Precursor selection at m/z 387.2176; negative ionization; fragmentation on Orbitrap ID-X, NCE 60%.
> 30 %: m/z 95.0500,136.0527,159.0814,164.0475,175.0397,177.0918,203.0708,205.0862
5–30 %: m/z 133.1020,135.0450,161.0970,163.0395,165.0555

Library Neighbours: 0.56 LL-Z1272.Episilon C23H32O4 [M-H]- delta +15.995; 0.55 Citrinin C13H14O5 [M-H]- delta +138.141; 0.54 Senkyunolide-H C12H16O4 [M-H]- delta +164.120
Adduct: [M-H]-
Formula: C23H32O5
Fragments: 205.0862 C12H13O3-; 203.0708 C12H11O3-; 177.0918 C11H13O2-; 164.0475 C9H8O3-; 159.0814 C11H11O-
Class: Organic oxygen compounds > Organooxygen compounds > Carbonyl compounds
Smiles: CC(=CCc1c(O)cc(C)c(C=O)c1O)C(O)CC1(C)C(C)CCC(=O)C1C
